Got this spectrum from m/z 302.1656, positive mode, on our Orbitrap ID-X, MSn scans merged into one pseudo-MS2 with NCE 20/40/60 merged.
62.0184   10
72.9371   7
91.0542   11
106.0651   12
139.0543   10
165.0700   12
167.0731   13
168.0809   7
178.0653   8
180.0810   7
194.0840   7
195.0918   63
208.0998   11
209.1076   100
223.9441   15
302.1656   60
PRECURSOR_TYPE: [M+H]+. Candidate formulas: C9H24FN5O3S (-0.2 ppm), C7H18F3N9O (-1.1 ppm), C20H19N3 (+1.4 ppm), C10H17F2N9 (+2.7 ppm), C11H25ClFN3O3 (+4.9 ppm); 10 CHNOPSFCl formulas within 5 ppm. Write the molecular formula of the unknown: C20H19N3. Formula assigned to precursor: C20H20N3+. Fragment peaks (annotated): 209.1076 C14H13N2+, 208.0998 C14H12N2+, 195.0918 C13H11N2+, 167.0731 C12H9N+, 165.0700 C13H9+. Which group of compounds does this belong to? Diphenylmethanes. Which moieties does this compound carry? aniline nitrogen; benzene ring. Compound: 4-[(4-Aminophenyl)(4-iminocyclohexa-2,5-dien-1-ylidene)methyl]-2-methylaniline. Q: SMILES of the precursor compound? CC1=CC(=C(c2ccc(N)cc2)c2ccc(N)cc2)C=CC1=N.
